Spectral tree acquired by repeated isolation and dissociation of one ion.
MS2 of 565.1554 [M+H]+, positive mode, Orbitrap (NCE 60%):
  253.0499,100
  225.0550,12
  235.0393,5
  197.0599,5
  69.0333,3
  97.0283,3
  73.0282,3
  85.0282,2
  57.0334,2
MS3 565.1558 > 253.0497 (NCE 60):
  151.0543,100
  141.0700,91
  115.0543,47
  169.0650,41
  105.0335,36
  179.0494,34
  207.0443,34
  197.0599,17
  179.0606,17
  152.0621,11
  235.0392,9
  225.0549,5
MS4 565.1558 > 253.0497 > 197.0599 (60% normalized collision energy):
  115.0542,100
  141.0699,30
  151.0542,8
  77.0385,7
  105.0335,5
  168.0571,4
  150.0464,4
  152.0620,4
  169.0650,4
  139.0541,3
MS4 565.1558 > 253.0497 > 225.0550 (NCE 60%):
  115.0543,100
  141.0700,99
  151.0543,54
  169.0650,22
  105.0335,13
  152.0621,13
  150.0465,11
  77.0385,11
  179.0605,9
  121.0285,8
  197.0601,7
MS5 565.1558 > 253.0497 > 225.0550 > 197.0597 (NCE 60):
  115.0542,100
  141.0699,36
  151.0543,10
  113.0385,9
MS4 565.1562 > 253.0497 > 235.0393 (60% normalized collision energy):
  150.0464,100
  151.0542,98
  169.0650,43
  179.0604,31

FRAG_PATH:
C26H29O14+ -(C11H20O10)-> C15H9O4+ -(C2O2)-> C13H9O2+
C26H29O14+ -(C11H20O10)-> C15H9O4+ -(CO)-> C14H9O3+ -(CO)-> C13H9O2+
C26H29O14+ -(C11H20O10)-> C15H9O4+ -(H2O)-> C15H7O3+
Question: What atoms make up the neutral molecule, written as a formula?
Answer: C26H28O14
Question: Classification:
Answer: Anthraquinones
Question: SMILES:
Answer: O=C1c2ccccc2C(=O)c2c1cc(OC1OC(COC3OCC(O)C(O)C3O)C(O)C(O)C1O)c(CO)c2O
Question: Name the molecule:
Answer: Lucidin-3-O-primveroside
